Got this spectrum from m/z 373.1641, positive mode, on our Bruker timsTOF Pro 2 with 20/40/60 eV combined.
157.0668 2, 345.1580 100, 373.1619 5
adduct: [M+Na]+
formula: C20H22N4O2
groups: amide, benzene ring, piperidine, alkyne
smiles: C#CCCC1(CCC(=O)N2CCCCC2c2nc3ccccc3o2)N=N1
